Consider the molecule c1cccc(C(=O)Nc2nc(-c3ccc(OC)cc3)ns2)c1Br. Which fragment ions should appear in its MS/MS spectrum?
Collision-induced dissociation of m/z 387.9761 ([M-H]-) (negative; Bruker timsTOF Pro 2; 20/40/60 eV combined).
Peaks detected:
78.9196:38 222.9516:100 372.9524:8 387.9765:88
CCS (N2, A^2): 185.3
